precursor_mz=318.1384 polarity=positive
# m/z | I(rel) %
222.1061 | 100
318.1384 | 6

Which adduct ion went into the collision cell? [M+H]+. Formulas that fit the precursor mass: C15H19N5OS (+0.3 ppm), C14H21ClFN3O2 (+1.5 ppm), C10H14F3N9 (-4.1 ppm), C14H23NO5S (+4.5 ppm); 21 CHNOPSFCl formulas within 5 ppm. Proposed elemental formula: C15H19N5OS. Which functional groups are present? piperidine; pyrimidine. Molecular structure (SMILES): c1cnc(OCC2CCCN(c3nnc(C4CC4)s3)C2)nc1. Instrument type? Orbitrap ID-X. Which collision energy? 20% (normalized).
